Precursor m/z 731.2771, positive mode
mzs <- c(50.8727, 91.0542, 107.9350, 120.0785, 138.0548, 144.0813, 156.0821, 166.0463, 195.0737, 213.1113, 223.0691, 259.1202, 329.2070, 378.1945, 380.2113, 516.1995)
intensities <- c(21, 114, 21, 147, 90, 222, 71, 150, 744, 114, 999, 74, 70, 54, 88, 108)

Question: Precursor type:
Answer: [2M+H]+
Question: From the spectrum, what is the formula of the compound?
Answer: C18H18F3N3O2
Question: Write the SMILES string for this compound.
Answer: O=C(CNC(=O)C1CNCC1C(F)(F)F)Nc1cccc2ccccc12
Question: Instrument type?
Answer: Bruker timsTOF Pro 2
Question: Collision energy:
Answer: 60 eV
Question: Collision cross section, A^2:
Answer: 257.1
